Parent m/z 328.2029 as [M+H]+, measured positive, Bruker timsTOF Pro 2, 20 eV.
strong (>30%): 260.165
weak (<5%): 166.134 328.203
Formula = C19H25N3O2
Smiles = COc1cccc(CCC(=O)N2CCCCC2Cn2cccn2)c1
